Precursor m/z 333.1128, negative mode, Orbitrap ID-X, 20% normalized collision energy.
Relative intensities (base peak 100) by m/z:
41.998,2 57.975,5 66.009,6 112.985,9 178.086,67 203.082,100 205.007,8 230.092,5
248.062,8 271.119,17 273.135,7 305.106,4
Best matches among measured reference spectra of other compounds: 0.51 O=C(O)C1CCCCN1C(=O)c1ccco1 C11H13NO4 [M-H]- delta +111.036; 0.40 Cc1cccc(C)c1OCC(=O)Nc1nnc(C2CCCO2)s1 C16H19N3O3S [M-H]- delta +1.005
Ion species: [M-H]-
Formula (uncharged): C14H18N6O2S
Any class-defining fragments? 41.998 = cyanate
Translate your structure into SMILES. CCCOc1ccc(C(=O)NC(=S)Nc2nnn(CC)n2)cc1
